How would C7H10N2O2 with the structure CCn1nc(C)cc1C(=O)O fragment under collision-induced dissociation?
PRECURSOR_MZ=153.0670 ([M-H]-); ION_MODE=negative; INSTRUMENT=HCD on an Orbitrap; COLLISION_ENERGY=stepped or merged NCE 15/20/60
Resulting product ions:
40.019 5
68.050 8
81.045 100 C4H5N2-
109.077 5 C6H9N2-
153.067 9 C7H9N2O2-
